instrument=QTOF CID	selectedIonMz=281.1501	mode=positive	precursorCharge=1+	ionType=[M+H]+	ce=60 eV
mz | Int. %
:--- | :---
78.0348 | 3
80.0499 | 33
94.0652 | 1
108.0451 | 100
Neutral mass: 280.1423. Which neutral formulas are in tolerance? C14H20N2O4 (+1.8 ppm), C12H17FN6O (-7.0 ppm), C14H23ClF2O (+8.1 ppm); 18 CHNOPSFCl formulas within 10 ppm. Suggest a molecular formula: C14H20N2O4. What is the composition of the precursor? C14H21N2O4+. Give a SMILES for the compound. C1COCCC1N(CCC(=O)O)C(=O)c1cccn1C. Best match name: 3-[1-(1-methyl-1H-pyrrol-2-yl)-N-(oxan-4-yl)formamido]propanoic acid.
